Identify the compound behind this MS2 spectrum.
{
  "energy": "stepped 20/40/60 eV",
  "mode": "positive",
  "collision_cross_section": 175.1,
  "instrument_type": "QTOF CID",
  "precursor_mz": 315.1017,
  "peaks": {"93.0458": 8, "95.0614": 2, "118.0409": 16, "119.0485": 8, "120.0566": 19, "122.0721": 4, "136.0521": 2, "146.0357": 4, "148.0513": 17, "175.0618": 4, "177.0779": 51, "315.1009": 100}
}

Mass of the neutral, [M+H]+ basis: 315.1017 - 1.0073 = 314.0944 Da
Mass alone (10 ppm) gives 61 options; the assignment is C16H15ClN4O, error +3.1 ppm, RDBE 11.
Annotated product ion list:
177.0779 C8H9N4O+, loss of C8H7Cl
175.0618 C8H7N4O+, loss of C8H9Cl
148.0513 C7H6N3O+, loss of C9H10ClN
146.0357 C7H4N3O+, loss of C9H12ClN
118.0409 C6H4N3+, loss of C10H12ClNO
Bond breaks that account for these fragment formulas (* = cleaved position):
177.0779 *N(C)C(=O)c1ccc2nncn2c1
175.0618 *N(C)C(=O)c1ccc2nncn2c1
148.0513 *C(=O)c1ccc2nncn2c1
146.0357 *C(=O)c1ccc2nncn2c1
Spectrum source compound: CC(c1ccc(Cl)cc1)N(C)C(=O)c1ccc2nncn2c1, C16H15ClN4O.
